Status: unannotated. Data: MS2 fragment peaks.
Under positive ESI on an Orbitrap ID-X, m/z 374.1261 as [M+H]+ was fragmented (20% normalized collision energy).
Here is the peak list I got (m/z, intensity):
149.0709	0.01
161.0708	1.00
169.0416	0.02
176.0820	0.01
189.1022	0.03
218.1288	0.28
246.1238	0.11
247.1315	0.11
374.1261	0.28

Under [M+H]+, neutral M equals 374.1261 - 1.0073 = 373.1188 Da.
Taking C19H20ClN3O3 from the 52 candidates at 5 ppm (-1.3 ppm error, RDBE 11).
Identify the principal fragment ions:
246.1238 C13H16N3O2+, loss of C6H5ClO
218.1288 C12H16N3O+, loss of C7H5ClO2
161.0708 C9H9N2O+, loss of C10H12ClNO2
Possible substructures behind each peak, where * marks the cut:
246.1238 *C(C)(C)C(=O)NCc1cc(-c2ccco2)n(C)n1
161.0708 *Cc1cc(-c2ccco2)n(C)n1
ID: Cn1nc(CNC(=O)C(C)(C)Oc2ccc(Cl)cc2)cc1-c1ccco1  FORMULA: C19H20ClN3O3
